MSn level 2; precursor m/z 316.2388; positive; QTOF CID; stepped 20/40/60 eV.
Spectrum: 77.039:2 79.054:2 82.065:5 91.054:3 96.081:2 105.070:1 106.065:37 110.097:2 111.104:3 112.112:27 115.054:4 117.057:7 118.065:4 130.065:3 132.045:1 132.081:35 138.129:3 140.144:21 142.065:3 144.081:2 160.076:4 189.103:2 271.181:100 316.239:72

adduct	[M+H]+
neutral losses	C2H7N (dimethylamine or ethylamine) to 271.181
formula	C19H29N3O
smiles	CN(C)CCC1CCN(C2CCc3ccccc3NC2=O)CC1
